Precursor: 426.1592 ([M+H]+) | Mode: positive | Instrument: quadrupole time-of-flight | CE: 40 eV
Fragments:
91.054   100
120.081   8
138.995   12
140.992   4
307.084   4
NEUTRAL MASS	425.1506
PRECURSOR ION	C23H25ClN3O3+
FRAGMENTS	307.084 C15H16ClN2O3+, 138.995 C7H4ClO+, 120.081 C8H10N+, 91.054 C7H7+
DIAGNOSTIC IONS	91.054 = benzyl/tropylium
FORMULA	C23H24ClN3O3
RDBE	13
GROUPS	amide, lactam, benzene ring, piperazine, aryl chloride
SMILES	O=C1CC(C(=O)N2CCN(C(=O)c3ccccc3Cl)CC2)CN1Cc1ccccc1
NAME	1-benzyl-4-[4-(2-chlorobenzoyl)piperazine-1-carbonyl]pyrrolidin-2-one
